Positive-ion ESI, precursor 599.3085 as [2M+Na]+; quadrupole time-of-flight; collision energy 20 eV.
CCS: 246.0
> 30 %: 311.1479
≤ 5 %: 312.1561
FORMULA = C15H20N4O2
FRAGMENTS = 311.1479 C15H20N4NaO2+
